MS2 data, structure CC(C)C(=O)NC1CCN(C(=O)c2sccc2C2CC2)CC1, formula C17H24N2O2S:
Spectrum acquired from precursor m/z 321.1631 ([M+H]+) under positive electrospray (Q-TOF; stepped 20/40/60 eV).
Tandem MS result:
High, > 30 %: m/z 123.027, 151.022, 321.164
Mid, 5–30 %: m/z 77.039, 79.055
CCS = 175.9
